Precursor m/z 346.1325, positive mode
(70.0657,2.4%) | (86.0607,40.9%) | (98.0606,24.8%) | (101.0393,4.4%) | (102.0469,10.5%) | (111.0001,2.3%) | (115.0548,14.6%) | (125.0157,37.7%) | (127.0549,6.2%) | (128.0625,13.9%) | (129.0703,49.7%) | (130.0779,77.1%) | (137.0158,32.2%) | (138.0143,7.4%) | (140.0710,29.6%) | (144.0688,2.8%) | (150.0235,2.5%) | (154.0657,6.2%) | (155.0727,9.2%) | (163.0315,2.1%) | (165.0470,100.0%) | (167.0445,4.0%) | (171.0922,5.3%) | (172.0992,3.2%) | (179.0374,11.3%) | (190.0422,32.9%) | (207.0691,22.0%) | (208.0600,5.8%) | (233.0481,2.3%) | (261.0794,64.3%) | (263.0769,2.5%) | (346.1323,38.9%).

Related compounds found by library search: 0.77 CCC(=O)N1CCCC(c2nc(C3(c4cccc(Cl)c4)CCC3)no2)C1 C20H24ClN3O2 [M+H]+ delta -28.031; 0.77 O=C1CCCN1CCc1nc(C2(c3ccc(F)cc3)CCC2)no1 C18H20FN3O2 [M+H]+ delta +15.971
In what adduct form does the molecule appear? [M+H]+
Which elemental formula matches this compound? C18H20ClN3O2
Assign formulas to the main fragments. 261.0794 C14H14ClN2O+, 165.0470 C10H10Cl+, 130.0779 C10H10+, 129.0703 C10H9+, 86.0607 C4H8NO+
What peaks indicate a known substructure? 125.0157 = chlorobenzyl
Report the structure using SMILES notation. O=C1CCCN1CCc1nc(C2(c3cccc(Cl)c3)CCC2)no1
Which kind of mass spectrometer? Bruker timsTOF Pro 2
Which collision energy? stepped 20/40/60 eV
CCS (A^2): 178.6
